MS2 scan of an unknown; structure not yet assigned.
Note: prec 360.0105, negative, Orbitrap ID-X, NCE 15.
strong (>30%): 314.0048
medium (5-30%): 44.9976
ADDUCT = [M+HCOO]-
NEUTRAL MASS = 315.0120
NEUTRAL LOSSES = CH2O2 (formic acid from the adduct) to 314.0048
FORMULA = C12H14INO
RDBE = 6
GROUPS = amide, benzene ring
SMILES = O=C(Nc1ccc(I)cc1)C1CCCC1
NAME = N-(4-iodophenyl)cyclopentanecarboxamide
